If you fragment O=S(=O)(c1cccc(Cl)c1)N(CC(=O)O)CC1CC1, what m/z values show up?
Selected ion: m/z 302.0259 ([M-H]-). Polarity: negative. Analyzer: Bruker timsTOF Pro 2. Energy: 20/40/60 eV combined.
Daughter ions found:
high (30-100%): [174.963 [C6H4ClO2S-]]
mid (5-30%): [111.001 [C6H4Cl-],244.020 [C10H11ClNO2S-],302.025 [C12H13ClNO4S-]]
CCS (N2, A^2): 166.2
